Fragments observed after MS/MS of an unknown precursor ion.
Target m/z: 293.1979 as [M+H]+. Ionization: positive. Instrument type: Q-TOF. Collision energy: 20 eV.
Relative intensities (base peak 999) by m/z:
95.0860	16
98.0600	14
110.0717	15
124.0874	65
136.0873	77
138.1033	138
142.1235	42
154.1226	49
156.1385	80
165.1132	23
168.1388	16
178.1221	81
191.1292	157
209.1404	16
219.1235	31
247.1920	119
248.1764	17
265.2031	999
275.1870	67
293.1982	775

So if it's [M+H]+, the molecule itself is 293.1979 - 1.0073 = 292.1906 Da.
10 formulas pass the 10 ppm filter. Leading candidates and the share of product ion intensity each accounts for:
C15H24N4O2 +2.4 ppm, 100%
C13H29N2O3P -3.3 ppm, 78%
C14H28O6 +7.0 ppm, 70%
C8H21FN10O +7.7 ppm, 89%
Flag: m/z 247.1920 has no C8H21FN10O-derived formula; C15H24N4O2 gives C14H23N4+.
C15H24N4O2 accounts for the largest share of fragment intensity and is selected (+2.4 ppm, RDBE 6).
MS2 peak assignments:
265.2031 C14H25N4O+, loss of carbon monoxide (CO)
247.1920 C14H23N4+, loss of CH2O2
191.1292 C10H15N4+, loss of C5H10O2
178.1221 C11H16NO+, loss of C4H9N3O
138.1033 C7H12N3+, loss of C8H13NO2
Everything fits C1CN(c2cnn(C)c2)C(=O)CN1CC1CCC(C)(C)O1, a C15H24N4O2 molecule.
